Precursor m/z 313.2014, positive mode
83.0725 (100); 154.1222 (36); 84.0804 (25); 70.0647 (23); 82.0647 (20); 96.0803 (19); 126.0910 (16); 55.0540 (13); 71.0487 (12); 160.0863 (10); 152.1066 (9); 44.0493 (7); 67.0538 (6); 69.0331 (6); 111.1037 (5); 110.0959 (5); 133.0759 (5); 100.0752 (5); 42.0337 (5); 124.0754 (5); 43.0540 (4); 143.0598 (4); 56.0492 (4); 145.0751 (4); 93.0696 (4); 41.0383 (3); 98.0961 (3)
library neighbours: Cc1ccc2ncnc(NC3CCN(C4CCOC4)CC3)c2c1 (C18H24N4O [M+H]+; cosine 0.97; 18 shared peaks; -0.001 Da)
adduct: [M+NH4]+
candidate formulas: C10H25N5O3S (-0.8 ppm), C13H21F4N3 (+1.4 ppm), C18H21N3O (-3.0 ppm), C10H23ClFN7 (-4.0 ppm); 7 CHNOPSFCl formulas within 5 ppm
formula: C18H21N3O
fragments: 160.0863 C9H10N3+, 96.0803 C6H10N+, 84.0804 C5H10N+, 83.0725 C5H9N+, 82.0647 C5H8N+, 70.0647 C4H8N+, 55.0540 C4H7+, 44.0493 C2H6N+
rdbe: 10
groups: amide; aniline nitrogen; benzene ring
smiles: CCc1[nH]ccc1C(=O)N1CCN(C2CC2)c2ccccc21
instrument: Orbitrap ID-X
collision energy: 60% (normalized)
